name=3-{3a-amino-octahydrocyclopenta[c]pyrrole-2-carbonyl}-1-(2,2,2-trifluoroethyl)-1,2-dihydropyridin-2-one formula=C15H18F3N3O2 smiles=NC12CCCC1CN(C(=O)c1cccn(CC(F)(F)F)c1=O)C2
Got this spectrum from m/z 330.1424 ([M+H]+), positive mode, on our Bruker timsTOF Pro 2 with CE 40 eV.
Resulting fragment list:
**Strong [above 30% of base peak]** 204.027
**Medium [5-30%]** 110.097 93.070 312.132 256.069
**Weak [below 5%]** 81.070 257.077 91.055
Ion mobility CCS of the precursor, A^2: 169.3
